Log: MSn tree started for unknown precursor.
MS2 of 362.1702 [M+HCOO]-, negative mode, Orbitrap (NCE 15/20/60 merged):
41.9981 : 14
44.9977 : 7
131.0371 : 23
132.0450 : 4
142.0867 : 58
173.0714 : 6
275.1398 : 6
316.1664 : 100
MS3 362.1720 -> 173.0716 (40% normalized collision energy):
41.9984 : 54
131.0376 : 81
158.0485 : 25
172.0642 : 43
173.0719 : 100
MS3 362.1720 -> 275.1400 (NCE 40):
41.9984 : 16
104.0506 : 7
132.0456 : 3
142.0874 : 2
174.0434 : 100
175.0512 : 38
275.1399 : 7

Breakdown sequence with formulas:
C18H24N3O5- -(C8H15NO4)-> C10H9N2O-
{"formula": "C17H23N3O3", "smiles": "Cc1noc(-c2ccccc2)c1NC(=O)NC(C)(C)C(C)(C)O"}
